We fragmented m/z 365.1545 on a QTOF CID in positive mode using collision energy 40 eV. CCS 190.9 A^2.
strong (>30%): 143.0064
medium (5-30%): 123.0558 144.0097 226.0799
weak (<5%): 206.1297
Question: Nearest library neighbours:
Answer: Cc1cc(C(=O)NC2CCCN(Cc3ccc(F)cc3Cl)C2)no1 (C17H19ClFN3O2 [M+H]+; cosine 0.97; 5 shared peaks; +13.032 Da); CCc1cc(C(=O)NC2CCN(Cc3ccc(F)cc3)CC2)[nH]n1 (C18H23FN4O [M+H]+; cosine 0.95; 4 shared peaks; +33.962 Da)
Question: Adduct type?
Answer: [M+H]+
Question: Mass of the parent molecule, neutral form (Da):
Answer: 364.1466
Question: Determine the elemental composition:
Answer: C18H22ClFN4O
Question: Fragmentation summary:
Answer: 226.0799 C12H14ClFN+; 206.1297 C11H16N3O+; 143.0064 C7H5ClF+; 123.0558 C6H7N2O+
Question: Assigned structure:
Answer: Cc1cc(C(=O)NC2CCCN(Cc3ccc(F)cc3Cl)C2)n(C)n1
